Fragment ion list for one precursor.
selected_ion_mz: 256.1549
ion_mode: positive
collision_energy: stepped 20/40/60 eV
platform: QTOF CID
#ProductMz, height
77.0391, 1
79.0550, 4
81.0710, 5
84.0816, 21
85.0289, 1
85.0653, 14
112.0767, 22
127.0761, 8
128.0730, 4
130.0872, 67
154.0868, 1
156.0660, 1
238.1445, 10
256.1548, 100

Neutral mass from [M+H]+: 256.1549 - 1.0073 = 255.1476 Da.
With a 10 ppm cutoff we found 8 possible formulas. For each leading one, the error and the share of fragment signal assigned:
C13H21NO4 +2.2 ppm, 100%
C7H22N5O3P +6.3 ppm, 72%
C11H18FN5O -7.5 ppm, 91%
The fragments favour C13H21NO4 (+2.2 ppm; RDBE 4).
Main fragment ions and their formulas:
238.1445 C13H20NO3+, loss of water (H2O)
130.0872 C6H12NO2+, loss of C7H10O2
128.0730 C6H10NO2+, loss of C7H12O2
127.0761 C7H11O2+, loss of C6H11NO2
112.0767 C6H10NO+, loss of C7H12O3
85.0653 C5H9O+, loss of C8H13NO3
84.0816 C5H10N+, loss of C8H12O4; tetrahydropyridinium (piperidine type)
81.0710 C6H9+, loss of C7H13NO4
79.0550 C6H7+, loss of C7H15NO4
Compound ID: 1-[2-(oxan-2-yl)acetyl]piperidine-3-carboxylic acid; molecular formula C13H21NO4; SMILES O=C(O)C1CCCN(C(=O)CC2CCCCO2)C1
